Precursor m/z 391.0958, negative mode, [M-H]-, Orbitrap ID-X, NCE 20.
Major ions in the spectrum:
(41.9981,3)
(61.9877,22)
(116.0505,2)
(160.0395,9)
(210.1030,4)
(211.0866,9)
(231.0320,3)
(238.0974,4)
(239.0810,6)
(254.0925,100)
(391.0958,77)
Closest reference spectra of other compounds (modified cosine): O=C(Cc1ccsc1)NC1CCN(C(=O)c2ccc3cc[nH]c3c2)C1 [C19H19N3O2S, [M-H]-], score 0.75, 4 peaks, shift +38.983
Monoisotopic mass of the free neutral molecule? 392.1040
Formula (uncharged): C21H17ClN4O2
Report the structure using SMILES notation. O=C(c1cccc2[nH]ccc12)N1CCCC1c1nc(-c2cccc(Cl)c2)no1
What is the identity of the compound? 4-{2-[3-(3-CHLOROPHENYL)-1,2,4-OXADIAZOL-5-YL]PYRROLIDINE-1-CARBONYL}-1H-INDOLE
